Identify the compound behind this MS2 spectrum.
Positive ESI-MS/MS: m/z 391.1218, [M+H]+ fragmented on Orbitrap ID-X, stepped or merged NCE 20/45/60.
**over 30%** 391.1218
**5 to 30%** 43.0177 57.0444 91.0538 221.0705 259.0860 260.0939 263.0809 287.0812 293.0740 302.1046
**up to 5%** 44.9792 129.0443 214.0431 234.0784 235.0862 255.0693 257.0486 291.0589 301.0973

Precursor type [M+H]+; M(neutral) = 391.1218 - 1.0073 = 390.1145 Da.
Within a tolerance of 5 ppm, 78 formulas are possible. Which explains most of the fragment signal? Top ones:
C11H16F2N10O2S -0.3 ppm, 98%
C13H19F5N4O2S -0.9 ppm, 93%
C21H18N4O2S -1.3 ppm, 100%
C12H20FN8O2PS -1.6 ppm, 96%
C14H23F4N2O2PS -2.2 ppm, 85%
With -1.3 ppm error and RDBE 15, C21H18N4O2S fits the fragments better than the alternatives.
Fragment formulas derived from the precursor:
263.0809 C16H11N2O2+, loss of C5H8N2S
257.0486 C12H9N4OS+, loss of C9H10O
255.0693 C13H11N4S+, loss of C8H8O2
235.0862 C15H11N2O+, loss of C6H8N2OS
234.0784 C15H10N2O+, loss of C6H9N2OS
221.0705 C14H9N2O+, loss of C7H10N2OS
214.0431 C11H8N3S+, loss of C10H11NO2
91.0538 C7H7+, loss of C14H12N4O2S
43.0177 C2H3O+, loss of C19H16N4OS
Here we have 3-(4-acetylphenyl)-2-[4-methyl-2-(methylamino)-1,3-thiazol-5-yl]-4(3H)-quinazolinone, C21H18N4O2S, whose SMILES is CNc1nc(C)c(-c2nc3ccccc3c(=O)n2-c2ccc(C(C)=O)cc2)s1.
